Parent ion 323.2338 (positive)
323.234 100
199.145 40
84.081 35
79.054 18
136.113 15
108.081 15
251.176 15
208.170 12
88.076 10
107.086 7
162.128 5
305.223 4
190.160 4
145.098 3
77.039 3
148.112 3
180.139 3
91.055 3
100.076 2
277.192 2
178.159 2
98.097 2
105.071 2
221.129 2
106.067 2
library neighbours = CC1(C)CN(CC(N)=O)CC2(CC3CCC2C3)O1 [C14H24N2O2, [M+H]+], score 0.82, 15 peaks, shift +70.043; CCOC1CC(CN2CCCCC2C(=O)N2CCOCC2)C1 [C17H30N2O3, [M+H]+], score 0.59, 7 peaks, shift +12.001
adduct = [M+H]+
candidate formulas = C16H35O4P (-2.4 ppm), C18H30N2O3 (+2.7 ppm), C16H32F2N2S (+3.4 ppm), C15H34N2O3S (-7.7 ppm); 15 CHNOPSFCl formulas within 10 ppm
formula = C18H30N2O3
fragments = 251.176 C14H23N2O2+, 208.170 C13H22NO+, 199.145 C10H19N2O2+, 136.113 C9H14N+, 108.081 C7H10N+, 88.076 C4H10NO+, 84.081 C5H10N+, 79.054 C6H7+
smiles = CC1(C)CN(CC(=O)N2CCOCC2)CC2(CC3CCC2C3)O1
name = 2-[(1S,2R,4R)-6',6'-dimethylspiro[bicyclo[2.2.1]heptane-2,2'-morpholin]-4'-yl]-1-(morpholin-4-yl)ethan-1-one
instrument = Bruker timsTOF Pro 2
collision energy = 20/40/60 eV combined
ccs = 181.7
